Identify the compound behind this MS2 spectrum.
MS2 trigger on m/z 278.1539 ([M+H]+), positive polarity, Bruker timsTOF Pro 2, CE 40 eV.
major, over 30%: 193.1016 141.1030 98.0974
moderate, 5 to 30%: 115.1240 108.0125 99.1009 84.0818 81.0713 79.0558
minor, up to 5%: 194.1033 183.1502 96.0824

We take [M+H]+, so the intact neutral weighs 278.1539 - 1.0073 = 277.1466 Da.
Of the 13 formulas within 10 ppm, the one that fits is C11H23N3O3S (+2.2 ppm, RDBE 2).
Main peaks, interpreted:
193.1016 C7H17N2O2S+, loss of C4H7NO
183.1502 C10H19N2O+, loss of CH5NO2S
141.1030 C7H13N2O+, loss of C4H11NO2S
115.1240 C6H15N2+, loss of C5H9NO3S
108.0125 C2H6NO2S+, loss of C9H18N2O
98.0974 C6H12N+, loss of C5H12N2O3S
84.0818 C5H10N+, loss of C6H14N2O3S; tetrahydropyridinium (piperidine type)
81.0713 C6H9+, loss of C5H15N3O3S
79.0558 C6H7+, loss of C5H17N3O3S
Bond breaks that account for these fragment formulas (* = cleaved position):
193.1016 *N1CCCCC1CNS(C)(=O)=O
183.1502 *CC1CCCCN1C(=O)NCCC
115.1240 *NCC1CCCCN1*
108.0125 *CNS(C)(=O)=O
Final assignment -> 2-(methanesulfonamidomethyl)-N-propylpiperidine-1-carboxamide, C11H23N3O3S, O=S(C)(=O)NCC1CCCCN1C(=O)NCCC
